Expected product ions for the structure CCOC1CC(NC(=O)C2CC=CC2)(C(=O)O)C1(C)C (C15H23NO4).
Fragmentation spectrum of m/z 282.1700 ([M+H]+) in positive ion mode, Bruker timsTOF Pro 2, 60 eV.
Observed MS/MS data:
intermediate [5–30 %]: 65.039 [C5H5+]	67.055 [C5H7+]	81.071 [C6H9+]	82.066 [C5H8N+]	98.097 [C6H12N+]
dominant [> 30 %]: 77.039 [C6H5+]	79.055 [C6H7+]	80.051 [C5H6N+]	81.058 [C5H7N+]	96.082 [C6H10N+]	97.066 [C6H9O+]	114.092 [C6H12NO+]
